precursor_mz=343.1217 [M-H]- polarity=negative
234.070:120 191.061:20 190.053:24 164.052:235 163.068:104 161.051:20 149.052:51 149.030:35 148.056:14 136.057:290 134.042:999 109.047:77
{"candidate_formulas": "C11H23Cl2FN6O (-1.4 ppm), C17H17FN4O3 (+1.5 ppm), C15H14F2N8 (-5.7 ppm), C14H21FN4O3S (-8.3 ppm); 73 CHNOPSFCl formulas within 10 ppm", "formula": "C17H17FN4O3", "groups": "amide; benzene ring; pyrazole; aryl fluoride", "name": "N-[(3,5-dimethyl-1,2-oxazol-4-yl)methyl]-1-(4-fluoro-2-methylphenyl)-4-hydroxy-1H-pyrazole-3-carboxamide", "smiles": "Cc1cc(F)ccc1-n1cc(O)c(C(=O)NCc2c(C)noc2C)n1", "instrument": "Bruker timsTOF Pro 2", "collision_energy": "40 eV", "ccs": "187.1"}
